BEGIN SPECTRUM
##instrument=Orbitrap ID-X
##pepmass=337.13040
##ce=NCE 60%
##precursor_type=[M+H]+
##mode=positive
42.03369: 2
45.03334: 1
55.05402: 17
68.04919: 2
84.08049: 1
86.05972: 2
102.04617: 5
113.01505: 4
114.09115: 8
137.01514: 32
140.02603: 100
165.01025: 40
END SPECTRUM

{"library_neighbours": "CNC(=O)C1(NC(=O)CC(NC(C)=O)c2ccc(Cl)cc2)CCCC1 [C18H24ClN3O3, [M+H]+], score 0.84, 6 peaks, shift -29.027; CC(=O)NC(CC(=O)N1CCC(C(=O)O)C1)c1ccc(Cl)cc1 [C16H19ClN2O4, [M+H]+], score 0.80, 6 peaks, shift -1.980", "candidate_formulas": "C12H22Cl2N6O (-0.3 ppm), C15H17FN4O4 (-0.8 ppm), C17H21ClN2O3 (-2.8 ppm), C10H20N6O5S (+4.6 ppm); 34 CHNOPSFCl formulas within 5 ppm", "formula": "C17H21ClN2O3", "fragments": "165.01025 C9H6ClO+, 140.02603 C7H7ClN+, 137.01514 C8H6Cl+, 114.09115 C6H12NO+, 113.01505 C6H6Cl+, 102.04617 C8H6+, 55.05402 C4H7+", "smiles": "CC(=O)NC(CC(=O)N1CCOCC12CC2)c1ccc(Cl)cc1"}
